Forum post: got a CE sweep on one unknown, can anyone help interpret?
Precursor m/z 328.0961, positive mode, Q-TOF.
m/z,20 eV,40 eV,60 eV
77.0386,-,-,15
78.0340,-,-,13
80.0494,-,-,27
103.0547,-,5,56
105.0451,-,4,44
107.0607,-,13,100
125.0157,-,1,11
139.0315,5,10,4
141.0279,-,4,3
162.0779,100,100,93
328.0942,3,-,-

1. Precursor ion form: [M+H]+
2. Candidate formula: C16H14ClN5O
3. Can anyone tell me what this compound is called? 3-(2-chlorophenyl)-N-[5-(pyridin-2-yl)-4H-1,2,4-triazol-3-yl]propanamide
4. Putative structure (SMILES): O=C(CCc1ccccc1Cl)Nc1nnc(-c2ccccn2)[nH]1
